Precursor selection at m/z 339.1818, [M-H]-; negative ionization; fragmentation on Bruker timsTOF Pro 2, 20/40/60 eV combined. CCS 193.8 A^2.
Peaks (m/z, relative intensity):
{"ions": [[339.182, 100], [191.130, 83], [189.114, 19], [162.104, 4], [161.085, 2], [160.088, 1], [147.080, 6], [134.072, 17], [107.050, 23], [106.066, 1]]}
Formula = C19H24N4O2
Smiles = Cc1cccc(OCC(=O)N2CCC(c3n[nH]c(C4CC4)n3)CC2)c1
Name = 1-[4-(5-cyclopropyl-1H-1,2,4-triazol-3-yl)piperidin-1-yl]-2-(3-methylphenoxy)ethan-1-one
